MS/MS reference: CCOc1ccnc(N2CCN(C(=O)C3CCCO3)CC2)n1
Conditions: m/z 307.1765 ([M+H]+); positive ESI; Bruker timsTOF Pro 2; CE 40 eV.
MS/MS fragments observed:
71.0502 17 C4H7O+
136.0516 4 C6H6N3O+
138.0672 100 C6H8N3O+
140.0820 5 C6H10N3O+
142.0871 5 C7H12NO2+
164.0825 17 C8H10N3O+
166.0982 31 C8H12N3O+
181.1094 14 C8H13N4O+
192.1136 3 C10H14N3O+
209.1406 39 C10H17N4O+
